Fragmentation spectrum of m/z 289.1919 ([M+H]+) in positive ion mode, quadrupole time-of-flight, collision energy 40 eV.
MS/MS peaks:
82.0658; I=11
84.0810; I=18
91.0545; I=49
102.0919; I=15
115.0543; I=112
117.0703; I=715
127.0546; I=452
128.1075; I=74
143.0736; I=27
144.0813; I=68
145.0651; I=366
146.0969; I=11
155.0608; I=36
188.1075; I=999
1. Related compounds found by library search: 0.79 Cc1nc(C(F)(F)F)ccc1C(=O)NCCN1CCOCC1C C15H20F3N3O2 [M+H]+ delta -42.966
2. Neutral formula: C17H24N2O2
3. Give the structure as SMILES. O=C(NCCN1CCC(O)CC1)C1CC1c1ccccc1
4. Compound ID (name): (1S,2S)-N-[2-(4-hydroxypiperidin-1-yl)ethyl]-2-phenylcyclopropane-1-carboxamide
